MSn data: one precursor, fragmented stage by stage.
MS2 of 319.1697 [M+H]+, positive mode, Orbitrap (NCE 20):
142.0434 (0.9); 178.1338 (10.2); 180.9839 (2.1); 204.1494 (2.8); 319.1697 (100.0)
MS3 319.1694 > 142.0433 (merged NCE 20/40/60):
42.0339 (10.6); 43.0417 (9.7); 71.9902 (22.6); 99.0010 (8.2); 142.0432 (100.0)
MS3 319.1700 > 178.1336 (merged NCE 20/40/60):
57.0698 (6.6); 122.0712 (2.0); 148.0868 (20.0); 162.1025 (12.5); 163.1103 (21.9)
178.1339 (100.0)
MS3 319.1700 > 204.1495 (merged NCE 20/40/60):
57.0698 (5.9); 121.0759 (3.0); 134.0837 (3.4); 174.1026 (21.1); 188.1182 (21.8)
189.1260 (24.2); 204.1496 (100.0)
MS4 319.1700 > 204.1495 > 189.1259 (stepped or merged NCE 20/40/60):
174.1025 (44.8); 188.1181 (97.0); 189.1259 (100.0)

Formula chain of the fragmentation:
C15H23N6S+ -(C10H15N3)-> C5H8N3S+
C15H23N6S+ -(C5H7N3S)-> C10H16N3+
C15H23N6S+ -(C3H5N3S)-> C12H18N3+ -(CH3)-> C11H15N3+
Q: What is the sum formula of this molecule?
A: C15H22N6S
Q: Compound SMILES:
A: Cc1nnc(N2CCN(c3ccc(C(C)(C)C)nn3)CC2)s1
